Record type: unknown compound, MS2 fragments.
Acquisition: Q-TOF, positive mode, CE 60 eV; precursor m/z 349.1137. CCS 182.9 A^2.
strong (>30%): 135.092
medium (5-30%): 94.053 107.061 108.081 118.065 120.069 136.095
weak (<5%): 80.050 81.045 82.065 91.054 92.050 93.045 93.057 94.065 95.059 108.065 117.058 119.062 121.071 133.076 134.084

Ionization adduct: [M+H]+. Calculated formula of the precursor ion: C16H18FN4O2S+. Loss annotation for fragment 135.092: C8H7FN2O2S. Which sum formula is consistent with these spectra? C16H17FN4O2S. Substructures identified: nitrile; sulfonamide; benzene ring; imidazole; aryl fluoride. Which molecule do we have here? 4-cyano-2-fluoro-N-({5H,6H,7H,8H-imidazo[1,2-a]pyridin-2-yl}methyl)-N-methylbenzene-1-sulfonamide. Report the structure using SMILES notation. CN(Cc1cn2c(n1)CCCC2)S(=O)(=O)c1ccc(C#N)cc1F.
